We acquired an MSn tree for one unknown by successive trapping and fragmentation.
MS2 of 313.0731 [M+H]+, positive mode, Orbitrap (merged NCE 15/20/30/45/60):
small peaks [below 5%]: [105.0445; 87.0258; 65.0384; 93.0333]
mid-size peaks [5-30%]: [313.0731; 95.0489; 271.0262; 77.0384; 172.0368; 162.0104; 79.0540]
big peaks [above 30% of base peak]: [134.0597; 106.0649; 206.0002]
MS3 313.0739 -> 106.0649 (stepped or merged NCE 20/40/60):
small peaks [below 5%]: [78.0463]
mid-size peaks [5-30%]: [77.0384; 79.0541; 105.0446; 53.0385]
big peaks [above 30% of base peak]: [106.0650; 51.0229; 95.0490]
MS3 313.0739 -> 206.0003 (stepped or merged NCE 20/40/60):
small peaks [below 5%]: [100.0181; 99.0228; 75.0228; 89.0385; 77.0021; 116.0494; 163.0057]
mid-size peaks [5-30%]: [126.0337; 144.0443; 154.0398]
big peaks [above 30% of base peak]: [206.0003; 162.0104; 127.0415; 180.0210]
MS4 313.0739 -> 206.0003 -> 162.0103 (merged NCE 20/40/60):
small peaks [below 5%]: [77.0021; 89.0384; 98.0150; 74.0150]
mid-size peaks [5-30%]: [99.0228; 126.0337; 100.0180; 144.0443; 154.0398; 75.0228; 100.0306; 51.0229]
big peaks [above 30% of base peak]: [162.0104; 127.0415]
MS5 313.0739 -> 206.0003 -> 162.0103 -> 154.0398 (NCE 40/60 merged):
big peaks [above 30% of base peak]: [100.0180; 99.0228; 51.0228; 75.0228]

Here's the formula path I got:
C17H14ClN2O2+ -(C10H6ClNO2)-> C7H8N+
C17H14ClN2O2+ -(C7H9N)-> C10H5ClNO2+ -(CO2)-> C9H5ClN+
1. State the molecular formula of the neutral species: C17H13ClN2O2
2. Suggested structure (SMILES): CN(C(=O)Oc1ccc(Cl)c2cccnc12)c1ccccc1
3. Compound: 5-chloro-8-quinolinyl methyl(phenyl)carbamate
